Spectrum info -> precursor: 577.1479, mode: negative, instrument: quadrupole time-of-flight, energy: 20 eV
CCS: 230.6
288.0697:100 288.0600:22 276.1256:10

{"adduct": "[2M-H]-", "neutral_mass": "289.0773", "formula": "C15H15NO3S"}
